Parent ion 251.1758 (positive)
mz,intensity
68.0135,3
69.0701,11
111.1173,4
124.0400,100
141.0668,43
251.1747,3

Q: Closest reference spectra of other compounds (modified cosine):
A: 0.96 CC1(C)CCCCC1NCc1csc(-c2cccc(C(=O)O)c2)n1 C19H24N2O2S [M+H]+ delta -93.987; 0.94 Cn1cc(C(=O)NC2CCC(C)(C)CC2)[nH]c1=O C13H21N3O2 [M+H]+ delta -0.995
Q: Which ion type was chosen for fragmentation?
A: [M+H]+
Q: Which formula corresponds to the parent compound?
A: C14H22N2O2
Q: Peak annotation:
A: 141.0668 C6H9N2O2+; 124.0400 C6H6NO2+; 111.1173 C8H15+; 69.0701 C5H9+
Q: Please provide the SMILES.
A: CCc1ocnc1C(=O)NC1CCCC(C)CC1
Q: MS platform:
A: Bruker timsTOF Pro 2
Q: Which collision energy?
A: 20/40/60 eV combined
Q: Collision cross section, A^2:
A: 159.8
